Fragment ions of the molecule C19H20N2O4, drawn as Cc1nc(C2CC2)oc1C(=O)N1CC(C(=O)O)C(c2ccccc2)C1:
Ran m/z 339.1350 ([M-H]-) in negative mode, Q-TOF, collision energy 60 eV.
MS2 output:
122.0608 : 284
117.0705 : 1000
115.0554 : 421
94.0653 : 47
81.0337 : 114
CCS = 191.7
